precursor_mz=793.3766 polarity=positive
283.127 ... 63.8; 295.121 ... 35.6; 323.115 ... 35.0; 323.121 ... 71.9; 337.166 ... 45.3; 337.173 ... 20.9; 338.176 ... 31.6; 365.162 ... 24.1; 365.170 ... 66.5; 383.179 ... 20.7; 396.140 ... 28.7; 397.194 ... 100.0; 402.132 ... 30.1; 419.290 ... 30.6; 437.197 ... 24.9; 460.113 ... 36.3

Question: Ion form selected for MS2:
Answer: [2M+H]+
Question: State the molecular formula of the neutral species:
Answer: C23H25FN2O3
Question: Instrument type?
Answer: Bruker timsTOF Pro 2
Question: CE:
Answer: 60 eV
Question: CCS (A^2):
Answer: 277.0
